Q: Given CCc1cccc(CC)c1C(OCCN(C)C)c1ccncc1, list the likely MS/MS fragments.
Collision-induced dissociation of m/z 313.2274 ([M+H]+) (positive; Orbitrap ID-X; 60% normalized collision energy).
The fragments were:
strong: [180.081 [C13H10N+]	194.097 [C14H12N+]	195.104 [C14H13N+]	208.112 [C15H14N+]	209.120 [C15H15N+]]
medium: [110.060 [C6H8NO+]	168.094	169.101 [C13H13+]	207.105 [C15H13N+]	222.128 [C16H16N+]	224.144 [C16H18N+]]
weak: [80.049 [C5H6N+]]
